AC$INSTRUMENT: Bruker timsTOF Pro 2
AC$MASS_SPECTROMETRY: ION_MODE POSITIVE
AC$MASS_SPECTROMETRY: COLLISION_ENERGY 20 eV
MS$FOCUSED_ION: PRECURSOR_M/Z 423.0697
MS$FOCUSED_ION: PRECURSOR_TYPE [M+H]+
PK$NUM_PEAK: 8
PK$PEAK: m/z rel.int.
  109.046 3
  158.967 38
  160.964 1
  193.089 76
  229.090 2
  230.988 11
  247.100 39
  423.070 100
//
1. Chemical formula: C18H16ClFN4O3S
2. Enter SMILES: O=C(CCS(=O)(=O)c1ccccc1Cl)Nc1ncn(Cc2cccc(F)c2)n1
